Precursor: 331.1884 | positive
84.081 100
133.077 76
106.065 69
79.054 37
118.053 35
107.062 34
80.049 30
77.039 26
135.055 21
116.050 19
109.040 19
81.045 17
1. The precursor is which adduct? [M+H]+
2. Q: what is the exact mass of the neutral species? 330.1804
3. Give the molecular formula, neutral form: C16H22N6O2
4. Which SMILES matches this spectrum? O=C(c1c[nH]nc1C1CCOCC1)N1CCCC(n2ccnn2)C1
5. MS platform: Bruker timsTOF Pro 2
6. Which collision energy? 60 eV
7. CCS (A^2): 169.3
